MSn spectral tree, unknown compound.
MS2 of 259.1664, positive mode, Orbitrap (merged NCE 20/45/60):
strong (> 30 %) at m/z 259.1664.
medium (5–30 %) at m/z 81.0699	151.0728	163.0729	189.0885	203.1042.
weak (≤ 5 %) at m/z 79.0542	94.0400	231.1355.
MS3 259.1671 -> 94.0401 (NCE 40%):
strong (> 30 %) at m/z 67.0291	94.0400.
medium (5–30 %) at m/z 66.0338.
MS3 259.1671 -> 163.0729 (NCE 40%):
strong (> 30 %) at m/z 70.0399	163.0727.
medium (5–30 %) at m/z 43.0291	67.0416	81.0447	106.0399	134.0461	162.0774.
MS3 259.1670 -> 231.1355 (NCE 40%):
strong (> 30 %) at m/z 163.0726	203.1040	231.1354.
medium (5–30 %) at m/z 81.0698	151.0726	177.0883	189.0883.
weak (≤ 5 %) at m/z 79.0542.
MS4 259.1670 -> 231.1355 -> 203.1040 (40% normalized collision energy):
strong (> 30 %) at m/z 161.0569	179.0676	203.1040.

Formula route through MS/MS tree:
C13H19N6+ -(C9H15N3)-> C4H4N3+
C13H19N6+ -(C7H12)-> C6H7N6+
C13H19N6+ -(C2H4)-> C11H15N6+ -(C2H4)-> C9H11N6+
{"adduct": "[M+H]+", "formula": "C13H18N6", "smiles": "CCn1c(-c2ccn[nH]2)nnc1N1CC2CCC2C1"}
